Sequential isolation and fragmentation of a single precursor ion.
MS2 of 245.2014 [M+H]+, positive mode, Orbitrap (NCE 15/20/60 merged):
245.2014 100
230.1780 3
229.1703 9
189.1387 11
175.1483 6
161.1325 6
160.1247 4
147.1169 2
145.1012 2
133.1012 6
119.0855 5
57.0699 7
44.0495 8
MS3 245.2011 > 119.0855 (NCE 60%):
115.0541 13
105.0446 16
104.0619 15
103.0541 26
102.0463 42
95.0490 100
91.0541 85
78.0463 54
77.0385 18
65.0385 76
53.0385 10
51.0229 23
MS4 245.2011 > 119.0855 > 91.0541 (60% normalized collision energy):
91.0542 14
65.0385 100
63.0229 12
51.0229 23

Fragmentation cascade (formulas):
C16H25N2+ -(C7H14N2)-> C9H11+ -(C2H4)-> C7H7+
Q: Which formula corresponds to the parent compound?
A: C16H24N2
Q: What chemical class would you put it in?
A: Phenylpropanes
Q: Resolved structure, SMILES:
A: Cc1cc(C(C)(C)C)cc(C)c1CC1=NCCN1
Q: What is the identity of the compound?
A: xylometazoline
